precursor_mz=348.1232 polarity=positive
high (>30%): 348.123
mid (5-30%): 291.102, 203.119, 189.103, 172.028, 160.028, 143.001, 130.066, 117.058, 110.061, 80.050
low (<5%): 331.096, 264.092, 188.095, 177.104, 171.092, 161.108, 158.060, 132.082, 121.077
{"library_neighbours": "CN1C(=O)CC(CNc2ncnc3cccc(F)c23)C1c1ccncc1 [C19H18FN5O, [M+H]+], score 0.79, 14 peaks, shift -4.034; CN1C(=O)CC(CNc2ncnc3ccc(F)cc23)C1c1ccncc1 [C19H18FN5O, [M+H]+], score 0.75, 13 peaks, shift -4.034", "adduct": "[M+H]+", "formula": "C16H18ClN5O2", "precursor_ion": "C16H19ClN5O2+", "fragments": "189.103 C11H13N2O+, 172.028 C6H7ClN3O+, 130.066 C9H8N+, 117.058 C8H7N+, 80.050 C5H6N+", "groups": "lactam; methoxy; pyridine; pyrimidine; aryl chloride", "name": "(4S,5R)-4-{[(5-chloro-2-methoxypyrimidin-4-yl)amino]methyl}-1-methyl-5-(pyridin-4-yl)pyrrolidin-2-one", "smiles": "COc1ncc(Cl)c(NCC2CC(=O)N(C)C2c2ccncc2)n1", "instrument": "Bruker timsTOF Pro 2", "collision_energy": "stepped 20/40/60 eV", "ccs": "181.1"}
